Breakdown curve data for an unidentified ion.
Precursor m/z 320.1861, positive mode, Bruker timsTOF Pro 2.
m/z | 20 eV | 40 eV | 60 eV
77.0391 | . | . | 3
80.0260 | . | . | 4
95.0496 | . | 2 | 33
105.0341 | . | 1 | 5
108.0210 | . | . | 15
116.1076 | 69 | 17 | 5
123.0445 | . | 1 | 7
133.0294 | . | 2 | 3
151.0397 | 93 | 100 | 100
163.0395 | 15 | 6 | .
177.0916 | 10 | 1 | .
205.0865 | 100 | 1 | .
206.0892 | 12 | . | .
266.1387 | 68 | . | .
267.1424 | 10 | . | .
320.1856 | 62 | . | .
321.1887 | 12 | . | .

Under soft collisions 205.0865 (C12H13O3+) leads; under hard collisions 151.0397 (C8H7O3+) leads.
1. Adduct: [M+H]+
2. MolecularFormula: C18H25NO4
3. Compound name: 4-[2-(cyclopropylmethoxy)-4-methoxybenzoyl]-5-methyl-1,4-oxazepane
4. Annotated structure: COc1ccc(C(=O)N2CCOCCC2C)c(OCC2CC2)c1
